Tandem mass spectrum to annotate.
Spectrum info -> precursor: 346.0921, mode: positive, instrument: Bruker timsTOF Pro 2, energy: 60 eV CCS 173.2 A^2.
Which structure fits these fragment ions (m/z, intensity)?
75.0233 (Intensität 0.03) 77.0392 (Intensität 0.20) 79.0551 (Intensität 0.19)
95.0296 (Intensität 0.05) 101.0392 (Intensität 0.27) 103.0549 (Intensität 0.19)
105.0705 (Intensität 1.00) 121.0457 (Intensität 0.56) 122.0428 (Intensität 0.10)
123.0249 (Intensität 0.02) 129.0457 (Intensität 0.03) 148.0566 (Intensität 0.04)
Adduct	[M+H]+
Formula	C18H16FNO3S
Groups	sulfone, benzene ring, aryl fluoride
Smiles	Cc1cccc(CS(=O)(=O)Cc2coc(-c3ccc(F)cc3)n2)c1
